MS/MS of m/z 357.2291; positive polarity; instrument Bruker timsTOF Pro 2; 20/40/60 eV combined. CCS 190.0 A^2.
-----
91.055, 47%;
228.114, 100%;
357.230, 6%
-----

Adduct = [M+H]+
Formula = C20H28N4O2
Fragments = 228.114 C13H14N3O+, 91.055 C7H7+
Smiles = CC(C)(O)CN(C(=O)NCCc1nccn1Cc1ccccc1)C1CC1
